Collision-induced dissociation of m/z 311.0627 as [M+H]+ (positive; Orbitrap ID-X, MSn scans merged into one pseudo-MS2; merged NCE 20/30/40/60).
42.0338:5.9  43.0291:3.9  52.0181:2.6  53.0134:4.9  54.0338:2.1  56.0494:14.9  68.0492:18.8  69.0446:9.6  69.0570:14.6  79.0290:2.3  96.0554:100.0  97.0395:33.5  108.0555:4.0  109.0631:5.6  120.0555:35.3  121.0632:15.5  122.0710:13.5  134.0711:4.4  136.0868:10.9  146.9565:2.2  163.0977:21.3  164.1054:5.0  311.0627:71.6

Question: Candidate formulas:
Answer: C17H8F2N2O2 (+0.1 ppm), C12H14N4O2S2 (-1.3 ppm), C12H6N8O3 (-2.8 ppm); 43 CHNOPSFCl formulas within 5 ppm
Question: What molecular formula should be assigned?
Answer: C12H14N4O2S2
Question: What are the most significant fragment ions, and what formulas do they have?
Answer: 163.0977 C8H11N4+; 120.0555 C6H6N3+; 96.0554 C4H6N3+
Question: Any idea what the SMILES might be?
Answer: O=S(=O)(c1cccs1)N1CCN(c2ncccn2)CC1
